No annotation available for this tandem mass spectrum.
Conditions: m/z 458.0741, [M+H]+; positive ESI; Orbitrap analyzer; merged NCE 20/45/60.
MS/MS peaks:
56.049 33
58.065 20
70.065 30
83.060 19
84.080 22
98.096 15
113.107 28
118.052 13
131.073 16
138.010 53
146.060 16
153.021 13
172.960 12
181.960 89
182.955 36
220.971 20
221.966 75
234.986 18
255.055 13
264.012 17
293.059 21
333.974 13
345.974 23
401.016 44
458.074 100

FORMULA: C21H21BrClN5
SMILES: CC1CN(c2nc(-c3ccc(Cl)cc3)nnc2-c2ccc(Br)cc2)CC(C)N1
